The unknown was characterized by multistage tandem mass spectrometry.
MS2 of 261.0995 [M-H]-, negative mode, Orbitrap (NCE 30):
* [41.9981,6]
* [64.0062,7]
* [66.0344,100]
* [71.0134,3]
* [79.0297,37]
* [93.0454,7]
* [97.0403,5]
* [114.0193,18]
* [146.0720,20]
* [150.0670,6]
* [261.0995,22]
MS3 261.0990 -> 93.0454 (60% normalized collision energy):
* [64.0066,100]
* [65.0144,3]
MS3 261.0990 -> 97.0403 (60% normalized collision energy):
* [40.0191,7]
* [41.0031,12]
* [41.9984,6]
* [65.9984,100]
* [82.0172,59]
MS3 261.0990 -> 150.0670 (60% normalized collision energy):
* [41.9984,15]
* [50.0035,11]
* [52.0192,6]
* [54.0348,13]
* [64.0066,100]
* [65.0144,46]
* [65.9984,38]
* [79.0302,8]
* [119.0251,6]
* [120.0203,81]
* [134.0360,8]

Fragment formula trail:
C12H13N4O3- -(C7H8N2O3)-> C5H5N2-
C12H13N4O3- -(C5H5NO2)-> C7H8N3O-
{"formula": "C12H14N4O3", "smiles": "c1nn(C)c(-n2cccc2)c1C(=O)NC(C)C(=O)O", "name": "(2R)-2-{[1-methyl-5-(1H-pyrrol-1-yl)-1H-pyrazol-4-yl]formamido}propanoic acid"}
